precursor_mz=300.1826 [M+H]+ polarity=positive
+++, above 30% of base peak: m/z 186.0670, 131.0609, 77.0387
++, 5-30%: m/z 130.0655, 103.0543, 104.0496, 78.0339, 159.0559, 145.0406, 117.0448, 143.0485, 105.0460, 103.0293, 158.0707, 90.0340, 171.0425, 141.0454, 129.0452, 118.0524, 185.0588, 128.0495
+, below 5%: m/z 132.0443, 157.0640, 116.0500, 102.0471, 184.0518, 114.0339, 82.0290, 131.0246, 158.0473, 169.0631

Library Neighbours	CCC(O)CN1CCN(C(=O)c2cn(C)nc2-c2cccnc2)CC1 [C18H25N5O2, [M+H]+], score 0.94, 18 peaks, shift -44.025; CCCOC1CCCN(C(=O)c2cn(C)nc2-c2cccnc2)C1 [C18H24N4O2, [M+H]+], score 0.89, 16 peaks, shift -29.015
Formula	C16H21N5O
Fragments	186.0670 C10H8N3O+; 171.0425 C9H5N3O+; 159.0559 C9H7N2O+; 158.0707 C9H8N3+; 145.0406 C8H5N2O+; 141.0454 C9H5N2+; 105.0460 C6H5N2+; 78.0339 C5H4N+
Smiles	CC1CN(C)CCN1C(=O)c1cn(C)nc1-c1cccnc1
Instrument	Bruker timsTOF Pro 2
Collision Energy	60 eV
Ccs	176.2
